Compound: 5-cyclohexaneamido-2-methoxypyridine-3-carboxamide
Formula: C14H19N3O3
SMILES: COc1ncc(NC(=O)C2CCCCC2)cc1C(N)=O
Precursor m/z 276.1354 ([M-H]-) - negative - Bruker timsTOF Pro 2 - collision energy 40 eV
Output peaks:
- intense [over 30%]: 135.0201,178.0257
- moderate [5 to 30%]: 151.0386,160.0164
- faint [up to 5%]: 107.0259,108.0319
